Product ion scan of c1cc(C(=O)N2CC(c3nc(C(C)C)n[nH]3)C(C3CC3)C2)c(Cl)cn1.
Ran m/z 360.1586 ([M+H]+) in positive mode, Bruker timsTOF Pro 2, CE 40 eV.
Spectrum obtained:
30-100%: 139.9901 [C6H3ClNO+] | 5-30%: 111.9953 [C5H3ClN+]; 112.0873 [C5H10N3+]; 150.1031 [C8H12N3+]; 191.1292 [C10H15N4+]; 192.1500 [C11H18N3+]; 204.1504 [C12H18N3+] | 0-5%: 176.1185 [C10H14N3+]
CCS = 182.8
